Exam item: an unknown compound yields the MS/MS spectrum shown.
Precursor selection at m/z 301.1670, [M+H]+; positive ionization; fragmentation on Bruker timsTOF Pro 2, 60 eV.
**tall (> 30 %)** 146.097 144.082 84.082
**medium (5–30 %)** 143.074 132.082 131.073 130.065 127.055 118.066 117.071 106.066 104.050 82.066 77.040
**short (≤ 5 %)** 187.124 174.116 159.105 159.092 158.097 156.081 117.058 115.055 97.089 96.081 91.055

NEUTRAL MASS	300.1586
PRECURSOR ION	C16H21N4O2+
FRAGMENTS	146.097 C10H12N+, 144.082 C10H10N+, 104.050 C7H6N+, 84.082 C5H10N+, 82.066 C5H8N+
DIAGNOSTIC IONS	84.082 = tetrahydropyridinium (piperidine type), 77.040 = phenyl
FORMULA	C16H20N4O2
RDBE	9
GROUPS	lactam; tertiary amine; benzene ring
SMILES	Cc1nnc(CN(C)C2CCCN(c3ccccc3)C2=O)o1
NAME	3-{methyl[(5-methyl-1,3,4-oxadiazol-2-yl)methyl]amino}-1-phenylpiperidin-2-one
